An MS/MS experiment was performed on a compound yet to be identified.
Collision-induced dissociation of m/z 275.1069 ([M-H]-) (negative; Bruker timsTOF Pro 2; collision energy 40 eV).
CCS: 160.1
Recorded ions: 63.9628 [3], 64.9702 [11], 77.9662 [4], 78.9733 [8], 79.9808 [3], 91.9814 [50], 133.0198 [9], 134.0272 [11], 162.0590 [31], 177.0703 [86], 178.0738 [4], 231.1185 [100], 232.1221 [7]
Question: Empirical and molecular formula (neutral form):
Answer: C11H20N2O4S
Question: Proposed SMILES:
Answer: CC1CCCN(S(=O)(=O)N2CCC(C(=O)O)C2)C1
